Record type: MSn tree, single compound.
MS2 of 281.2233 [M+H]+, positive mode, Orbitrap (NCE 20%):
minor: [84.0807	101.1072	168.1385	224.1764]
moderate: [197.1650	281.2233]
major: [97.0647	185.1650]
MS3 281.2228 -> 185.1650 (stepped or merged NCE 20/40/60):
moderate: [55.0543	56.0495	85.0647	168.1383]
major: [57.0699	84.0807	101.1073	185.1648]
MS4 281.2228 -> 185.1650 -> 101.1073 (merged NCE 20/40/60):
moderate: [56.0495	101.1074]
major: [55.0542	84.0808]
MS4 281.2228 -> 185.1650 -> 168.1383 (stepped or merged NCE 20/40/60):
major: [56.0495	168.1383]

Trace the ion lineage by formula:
C16H29N2O2+ -(C6H8O)-> C10H21N2O+ -(C5H8O)-> C5H13N2+
C16H29N2O2+ -(C6H8O)-> C10H21N2O+ -(H3N)-> C10H18NO+
- Elemental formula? C16H28N2O2
- SMILES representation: CC(C)CC(=O)N1CCC(NC(=O)C2CC2(C)C)CC1
